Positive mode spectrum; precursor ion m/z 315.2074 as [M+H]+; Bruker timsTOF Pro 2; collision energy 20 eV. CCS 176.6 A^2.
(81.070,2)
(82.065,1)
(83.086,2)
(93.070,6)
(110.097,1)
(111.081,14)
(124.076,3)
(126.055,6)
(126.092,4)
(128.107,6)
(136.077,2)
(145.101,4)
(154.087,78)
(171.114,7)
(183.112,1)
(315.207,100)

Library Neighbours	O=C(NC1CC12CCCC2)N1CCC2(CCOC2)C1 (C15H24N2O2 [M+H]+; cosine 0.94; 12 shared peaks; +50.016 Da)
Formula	C19H26N2O2
Groups	urea, benzene ring, pyrrolidine
Smiles	c1(C2(CNC(=O)N3CCC4(CCOC4)C3)CC2)ccccc1C
